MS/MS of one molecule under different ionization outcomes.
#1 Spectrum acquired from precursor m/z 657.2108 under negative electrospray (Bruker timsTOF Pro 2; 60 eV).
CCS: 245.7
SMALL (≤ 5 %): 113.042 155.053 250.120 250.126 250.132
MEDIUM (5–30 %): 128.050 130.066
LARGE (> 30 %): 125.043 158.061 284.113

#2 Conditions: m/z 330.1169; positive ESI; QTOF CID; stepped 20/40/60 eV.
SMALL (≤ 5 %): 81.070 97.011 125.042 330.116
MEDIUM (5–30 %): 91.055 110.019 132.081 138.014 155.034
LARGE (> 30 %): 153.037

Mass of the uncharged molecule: 329.1090 from 657.2108 as [2M-H]-, 329.1096 from 330.1169 as [M+H]+.
Empirical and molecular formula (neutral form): C18H19NO3S
Label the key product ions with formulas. from the [M+H]+ precursor, 153.037 C8H9OS+; 138.014 C7H6OS+; 132.081 C9H10N+; 110.019 C6H6S+; 91.055 C7H7+
Structure, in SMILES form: CCc1sc(C(=O)N2CCC(C(=O)O)c3ccccc32)cc1C
